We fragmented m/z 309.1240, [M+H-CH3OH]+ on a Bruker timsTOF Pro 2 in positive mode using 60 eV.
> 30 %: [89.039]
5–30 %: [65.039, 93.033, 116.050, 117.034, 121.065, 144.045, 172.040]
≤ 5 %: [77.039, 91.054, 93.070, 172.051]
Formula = C19H20N2O4
Smiles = c1cc(-c2cnco2)ccc1C(=O)NC1C2CCC(C2)C1C(=O)OC
Name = methyl 3-[4-(1,3-oxazol-5-yl)benzamido]bicyclo[2.2.1]heptane-2-carboxylate
